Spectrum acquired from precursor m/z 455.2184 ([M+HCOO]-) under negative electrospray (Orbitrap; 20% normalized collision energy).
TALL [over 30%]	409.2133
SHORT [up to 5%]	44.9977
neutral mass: 410.2206
formula: C24H30N2O4
fragments: 409.2133 C24H29N2O4-
smiles: c1cc(O)c2c(c1)C(NC(=O)NCC1(c3ccc(OCC)cc3)CCOCC1)CC2
